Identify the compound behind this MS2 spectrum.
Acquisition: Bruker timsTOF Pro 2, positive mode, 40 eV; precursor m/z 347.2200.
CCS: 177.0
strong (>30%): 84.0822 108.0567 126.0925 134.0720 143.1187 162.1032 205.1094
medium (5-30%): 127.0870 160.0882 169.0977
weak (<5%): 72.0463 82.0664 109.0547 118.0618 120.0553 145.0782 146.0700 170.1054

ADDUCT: [M+H]+
FORMULA: C17H26N6O2
SMILES: C(=O)(NC1CCN(c2ncccn2)CC1)N1CCCC(NC(C)=O)C1
NAME: 3-acetamido-N-[1-(pyrimidin-2-yl)piperidin-4-yl]piperidine-1-carboxamide
